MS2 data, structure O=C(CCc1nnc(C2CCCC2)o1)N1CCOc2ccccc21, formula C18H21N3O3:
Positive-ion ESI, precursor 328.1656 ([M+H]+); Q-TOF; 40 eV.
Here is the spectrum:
<peaks>
67.055;9 C5H7+
69.071;4 C5H9+
72.045;11 C3H6NO+
77.039;4 C6H5+
79.055;4 C6H7+
82.030;11 C4H4NO+
94.066;20 C6H8N+
97.040;5 C4H5N2O+
100.040;55 C4H6NO2+
123.092;8 C7H11N2+
125.035;29 C5H5N2O2+
136.076;4 C8H10NO+
139.087;7 C7H11N2O+
165.103;8 C9H13N2O+
193.098;100 C10H13N2O2+
218.082;2
</peaks>
